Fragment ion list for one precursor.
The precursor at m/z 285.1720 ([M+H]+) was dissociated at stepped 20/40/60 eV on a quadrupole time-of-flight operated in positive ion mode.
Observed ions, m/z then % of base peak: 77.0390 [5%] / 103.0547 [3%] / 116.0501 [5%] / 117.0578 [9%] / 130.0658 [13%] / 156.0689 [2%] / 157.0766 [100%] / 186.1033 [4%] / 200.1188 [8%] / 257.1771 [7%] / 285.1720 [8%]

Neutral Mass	284.1637
Fragments	257.1771 C15H21N4+; 200.1188 C12H14N3+; 157.0766 C10H9N2+
Neutral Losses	CO (carbon monoxide) to 257.1771
Diagnostic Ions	77.0390 = phenyl
Formula	C16H20N4O
Smiles	CN1CCCN(Cc2ccn(-c3ccccc3)n2)CC1=O
